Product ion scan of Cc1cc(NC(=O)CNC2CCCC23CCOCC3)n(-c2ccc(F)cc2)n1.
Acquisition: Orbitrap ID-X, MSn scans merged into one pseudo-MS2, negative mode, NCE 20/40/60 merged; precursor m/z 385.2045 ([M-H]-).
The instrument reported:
S, above 30% of base peak: m/z 385.2044 [C21H26FN4O2-], 190.0785 [C10H9FN3-]
M, 5-30%: m/z 159.0363 [C9H4FN2-], 65.0144 [C3HN2-], 122.0360 [C5H4N3O-], 139.0302 [C9H3N2-], 110.0412
